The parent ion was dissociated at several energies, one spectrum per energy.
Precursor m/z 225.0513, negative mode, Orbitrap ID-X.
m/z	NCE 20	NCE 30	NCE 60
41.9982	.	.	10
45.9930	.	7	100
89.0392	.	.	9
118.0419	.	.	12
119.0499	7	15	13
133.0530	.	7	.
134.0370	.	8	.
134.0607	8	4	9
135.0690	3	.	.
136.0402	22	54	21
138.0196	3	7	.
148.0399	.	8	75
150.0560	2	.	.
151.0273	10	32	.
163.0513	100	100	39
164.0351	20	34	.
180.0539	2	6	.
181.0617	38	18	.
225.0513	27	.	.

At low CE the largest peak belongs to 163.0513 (C8H7N2O2-); by high CE, 45.9930 (NO2-) is largest.
1. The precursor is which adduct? [M-H]-
2. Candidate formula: C9H10N2O5
3. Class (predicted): Carboxylic acids and derivatives / Amino acids, peptides, and analogues
4. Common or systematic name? 3-Nitro-L-tyrosine
5. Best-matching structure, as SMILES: NC(Cc1ccc(O)c([N+](=O)[O-])c1)C(=O)O
